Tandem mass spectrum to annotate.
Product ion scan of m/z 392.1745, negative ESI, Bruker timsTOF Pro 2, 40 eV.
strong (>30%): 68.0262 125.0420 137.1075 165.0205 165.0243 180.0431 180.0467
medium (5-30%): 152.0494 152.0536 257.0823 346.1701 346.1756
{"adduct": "[M+HCOO]-", "formula": "C17H22FN5O2", "smiles": "COc1cc(F)cc(CNC(=O)N2CCCC(Cn3ccnn3)C2)c1"}
